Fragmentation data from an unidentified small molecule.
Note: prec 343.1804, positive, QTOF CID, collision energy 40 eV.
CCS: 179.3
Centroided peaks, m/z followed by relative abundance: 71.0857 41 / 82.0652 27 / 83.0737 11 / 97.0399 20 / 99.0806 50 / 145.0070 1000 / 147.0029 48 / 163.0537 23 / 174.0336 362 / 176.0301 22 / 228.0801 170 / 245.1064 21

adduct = [M+H]+
formula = C15H26N4O3S
groups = amide, sulfonamide, piperidine, pyrazole
smiles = Cn1cc(S(=O)(=O)N2CCC(NC(=O)CC(C)(C)C)CC2)cn1
name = 3,3-dimethyl-N-{1-[(1-methyl-1H-pyrazol-4-yl)sulfonyl]piperidin-4-yl}butanamide
